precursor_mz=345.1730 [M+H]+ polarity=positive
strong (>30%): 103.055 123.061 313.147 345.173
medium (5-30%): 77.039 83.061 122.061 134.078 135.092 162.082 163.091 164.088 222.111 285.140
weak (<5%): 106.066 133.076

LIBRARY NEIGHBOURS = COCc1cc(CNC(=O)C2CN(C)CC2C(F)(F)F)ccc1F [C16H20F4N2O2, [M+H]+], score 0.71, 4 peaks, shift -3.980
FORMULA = C18H21FN4O2
PRECURSOR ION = C18H22FN4O2+
FRAGMENTS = 313.147 C17H18FN4O+; 222.111 C10H14N4O2+; 164.088 C10H11FN+; 163.091 C11H12F+; 133.076 C8H9N2+; 123.061 C8H8F+; 83.061 C4H7N2+; 77.039 C6H5+
DIAGNOSTIC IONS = 77.039 = phenyl
SMILES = COC(=O)c1ccc(N2CCN(C(C)c3cccc(F)c3)CC2)nn1
INSTRUMENT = Bruker timsTOF Pro 2
COLLISION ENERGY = stepped 20/40/60 eV
CCS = 187.6
